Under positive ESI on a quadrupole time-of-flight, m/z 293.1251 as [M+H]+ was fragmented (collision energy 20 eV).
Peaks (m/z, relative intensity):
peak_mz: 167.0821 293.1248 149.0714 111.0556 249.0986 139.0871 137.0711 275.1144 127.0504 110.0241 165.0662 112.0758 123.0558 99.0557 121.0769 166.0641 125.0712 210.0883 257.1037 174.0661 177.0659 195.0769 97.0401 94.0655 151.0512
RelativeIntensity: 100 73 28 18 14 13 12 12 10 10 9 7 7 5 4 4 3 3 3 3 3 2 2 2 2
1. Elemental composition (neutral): C13H16N4O4
2. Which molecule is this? 4-methyl-N-[(3S,4S)-4-[(1-methyl-1H-pyrazol-4-yl)oxy]oxolan-3-yl]-1,2-oxazole-3-carboxamide
3. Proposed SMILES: C1OCC(NC(=O)c2nocc2C)C1Oc1cnn(C)c1
